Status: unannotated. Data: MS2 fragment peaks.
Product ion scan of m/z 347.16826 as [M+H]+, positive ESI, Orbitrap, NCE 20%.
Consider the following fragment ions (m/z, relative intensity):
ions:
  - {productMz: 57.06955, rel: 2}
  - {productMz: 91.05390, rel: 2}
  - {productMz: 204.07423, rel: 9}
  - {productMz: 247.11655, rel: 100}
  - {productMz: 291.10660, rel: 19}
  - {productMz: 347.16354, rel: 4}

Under [M+H]+, neutral M equals 347.16826 - 1.0073 = 346.1610 Da.
Mass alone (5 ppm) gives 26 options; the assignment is C15H21F3N4O2, error -2.0 ppm, RDBE 6.
My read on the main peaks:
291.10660 C11H14F3N4O2+, loss of butene (C4H8)
247.11655 C10H14F3N4+, loss of C5H8O2 (Boc group as isobutene + CO2)
204.07423 C8H9F3N3+, loss of C7H13NO2
Which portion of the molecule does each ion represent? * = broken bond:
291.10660 *OC(=O)N1CCN(c2nc(C)cc(C(F)(F)F)n2)CC1
247.11655 *N1CCN(c2nc(C)cc(C(F)(F)F)n2)CC1
Top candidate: tert-butyl 4-[4-methyl-6-(trifluoromethyl)pyrimidin-2-yl]piperazine-1-carboxylate, C15H21F3N4O2, SMILES Cc1cc(C(F)(F)F)nc(N2CCN(C(=O)OC(C)(C)C)CC2)n1
Similar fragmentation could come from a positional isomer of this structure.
